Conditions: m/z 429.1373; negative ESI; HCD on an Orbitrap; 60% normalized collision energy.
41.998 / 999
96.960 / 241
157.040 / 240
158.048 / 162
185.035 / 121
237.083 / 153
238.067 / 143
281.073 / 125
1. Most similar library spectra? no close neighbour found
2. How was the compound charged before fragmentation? [M-H]-
3. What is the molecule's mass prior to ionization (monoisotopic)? 430.1441
4. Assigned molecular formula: C24H19FN4O3
5. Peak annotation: 158.048 C9H6N2O-, 157.040 C9H5N2O-, 41.998 CNO-
6. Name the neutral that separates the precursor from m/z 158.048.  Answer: C15H12FN2O2
7. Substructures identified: amide; urea; benzene ring; aryl fluoride
8. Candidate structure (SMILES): c1cc(CNC(=O)c2ccccc2-c2ncc(-c3ccc(F)cc3)o2)ccc1NC(N)=O
